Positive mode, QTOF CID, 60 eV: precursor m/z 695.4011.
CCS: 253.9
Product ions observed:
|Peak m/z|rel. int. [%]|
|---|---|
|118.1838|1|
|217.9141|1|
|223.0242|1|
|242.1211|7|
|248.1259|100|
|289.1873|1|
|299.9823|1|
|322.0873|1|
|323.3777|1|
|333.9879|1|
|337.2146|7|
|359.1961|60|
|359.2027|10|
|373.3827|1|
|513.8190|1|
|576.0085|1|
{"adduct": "[2M+Na]+", "formula": "C18H28N2O4", "smiles": "O=C(O)C1CCCCN1C(=O)C1CC(=O)N(C2CCCCCC2)C1"}
